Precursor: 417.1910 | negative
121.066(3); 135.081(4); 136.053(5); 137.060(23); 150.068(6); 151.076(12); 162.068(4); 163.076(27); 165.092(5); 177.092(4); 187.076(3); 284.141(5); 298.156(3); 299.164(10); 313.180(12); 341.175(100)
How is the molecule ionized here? [M+HCOO]-. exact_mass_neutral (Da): 372.1937. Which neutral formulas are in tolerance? C23H29FOS (+1.3 ppm), C20H30F2O2S (-1.8 ppm), C22H28O5 (-2.4 ppm), C20H27F3O3 (+4.2 ppm), C18H24N6O3 (+4.9 ppm); 34 CHNOPSFCl formulas within 5 ppm. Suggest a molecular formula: C22H28O5. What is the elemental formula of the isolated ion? C23H29O7-. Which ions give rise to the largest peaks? 341.175 C21H25O4-, 163.076 C10H11O2-, 137.060 C8H9O2-. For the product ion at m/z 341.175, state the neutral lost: C2H4O3. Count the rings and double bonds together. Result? 9. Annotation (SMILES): CC1CC2C3CCC4=CC(=O)C=CC4(C)C3C(=O)CC2(C)C1(O)C(=O)CO. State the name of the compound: meprednisone. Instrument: Orbitrap ID-X, MSn scans merged into one pseudo-MS2. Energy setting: stepped or merged NCE 15/20/40/60.
